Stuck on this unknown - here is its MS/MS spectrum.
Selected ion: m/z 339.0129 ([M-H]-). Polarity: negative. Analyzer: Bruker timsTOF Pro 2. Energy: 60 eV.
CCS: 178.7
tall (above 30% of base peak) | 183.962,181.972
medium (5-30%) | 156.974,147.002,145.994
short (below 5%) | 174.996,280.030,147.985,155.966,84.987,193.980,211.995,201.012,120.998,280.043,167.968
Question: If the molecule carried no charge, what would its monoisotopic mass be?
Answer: 340.0219
Question: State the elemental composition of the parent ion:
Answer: C13H12ClN4OS2-
Question: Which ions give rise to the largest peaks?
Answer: 183.962 C7H3ClNOS-; 174.996 C10H4ClO-; 147.985 C7H2NOS-
Question: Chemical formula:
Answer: C13H13ClN4OS2
Question: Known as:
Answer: N-[3-chloro-4-(1,3,4-thiadiazol-2-ylsulfanyl)phenyl]pyrrolidine-3-carboxamide
Question: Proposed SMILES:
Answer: C1CNCC1C(=O)Nc1ccc(Sc2nncs2)c(Cl)c1
